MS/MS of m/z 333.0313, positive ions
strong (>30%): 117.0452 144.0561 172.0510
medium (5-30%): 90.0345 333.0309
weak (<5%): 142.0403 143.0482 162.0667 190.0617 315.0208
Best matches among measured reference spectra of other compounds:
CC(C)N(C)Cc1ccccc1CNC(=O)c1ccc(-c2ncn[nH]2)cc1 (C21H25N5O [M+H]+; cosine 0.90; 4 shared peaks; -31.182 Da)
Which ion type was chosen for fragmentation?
[M+H]+
What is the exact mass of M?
332.0232
Formulas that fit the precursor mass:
C15H10Cl2N4O (+2.6 ppm), C17H10ClFO4 (-3.4 ppm), C11H14ClN4O2PS (-7.0 ppm); 116 CHNOPSFCl formulas within 10 ppm
Molecular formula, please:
C15H10Cl2N4O
Identify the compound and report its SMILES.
c1ccc(C(=O)Nc2cc(Cl)ccc2Cl)nc1-n1cccn1
MS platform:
Bruker timsTOF Pro 2
Collision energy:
stepped 20/40/60 eV
Collision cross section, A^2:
175.1
